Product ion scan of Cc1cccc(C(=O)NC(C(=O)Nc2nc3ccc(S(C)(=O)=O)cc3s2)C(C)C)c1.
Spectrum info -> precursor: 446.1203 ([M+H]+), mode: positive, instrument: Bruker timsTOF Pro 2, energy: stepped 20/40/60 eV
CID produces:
large (over 30%):
119.050 [C8H7O+] 190.123 [C12H16NO+] 218.118 [C13H16NO2+] 229.011
medium (5 to 30%):
91.054 [C7H7+] 150.025 [C7H6N2S+]
small (up to 5%):
231.007
